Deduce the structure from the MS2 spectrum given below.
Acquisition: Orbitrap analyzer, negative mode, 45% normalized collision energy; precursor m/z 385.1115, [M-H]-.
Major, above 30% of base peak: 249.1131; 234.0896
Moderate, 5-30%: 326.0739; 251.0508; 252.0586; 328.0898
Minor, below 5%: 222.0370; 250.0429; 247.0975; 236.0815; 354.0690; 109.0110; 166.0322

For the [M-H]- case the neutral comes to 385.1115 + 1.0073 = 386.1188 Da.
Mass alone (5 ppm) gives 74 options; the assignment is C22H18N4OS, error -3.5 ppm, RDBE 16.
Sub-formulas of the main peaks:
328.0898 C20H14N3S-, loss of C2H3NO
326.0739 C20H12N3S-, loss of C2H5NO
252.0586 C14H10N3S-, loss of C8H7NO
250.0429 C14H8N3S-, loss of C8H9NO
Annotation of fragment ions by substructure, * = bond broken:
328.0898 *c1ccccc1Sc1ccc2c(C=Cc3ccccn3)n[nH]c2c1
326.0739 *c1ccccc1Sc1ccc2c(C=Cc3ccccn3)n[nH]c2c1
252.0586 *Sc1ccc2c(C=Cc3ccccn3)n[nH]c2c1
250.0429 *Sc1ccc2c(C=Cc3ccccn3)n[nH]c2c1
Verdict: Axitinib, formula C22H18N4OS, SMILES CNC(=O)c1ccccc1Sc1ccc2c(C=Cc3ccccn3)n[nH]c2c1.
